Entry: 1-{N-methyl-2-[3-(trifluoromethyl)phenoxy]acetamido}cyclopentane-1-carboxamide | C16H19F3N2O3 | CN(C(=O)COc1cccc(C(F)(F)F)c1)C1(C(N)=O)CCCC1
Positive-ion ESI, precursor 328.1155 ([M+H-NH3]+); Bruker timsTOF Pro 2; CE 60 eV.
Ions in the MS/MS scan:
[175.037, 49]
[173.033, 55]
[147.043, 47]
[145.027, 1000]
[127.036, 230]
[110.097, 192]
[98.097, 260]
[95.030, 51]
CCS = 169.4
